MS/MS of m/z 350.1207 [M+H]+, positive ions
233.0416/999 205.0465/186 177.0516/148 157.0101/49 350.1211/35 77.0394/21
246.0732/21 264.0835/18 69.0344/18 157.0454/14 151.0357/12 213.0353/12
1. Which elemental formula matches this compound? C18H17F2NO4
2. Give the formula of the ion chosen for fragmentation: C18H18F2NO4+
3. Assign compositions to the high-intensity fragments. 233.0416 C13H7F2O2+; 205.0465 C12H7F2O+; 177.0516 C11H7F2+
4. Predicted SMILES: CN(C(=O)c1cc(F)c(Oc2ccccc2)c(F)c1)C1COCC1O
5. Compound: rac-3,5-difluoro-N-[(3R,4S)-4-hydroxyoxolan-3-yl]-N-methyl-4-phenoxybenzamide
6. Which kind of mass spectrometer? Bruker timsTOF Pro 2
7. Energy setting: 40 eV
8. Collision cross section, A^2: 184.1
